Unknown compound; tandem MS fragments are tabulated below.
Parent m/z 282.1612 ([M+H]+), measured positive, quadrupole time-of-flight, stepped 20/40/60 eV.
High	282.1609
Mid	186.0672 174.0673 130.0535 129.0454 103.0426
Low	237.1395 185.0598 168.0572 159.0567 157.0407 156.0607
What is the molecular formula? C17H19N3O
Please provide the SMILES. O=C(NC1CC12CCCCC2)c1ccnc2ccncc12
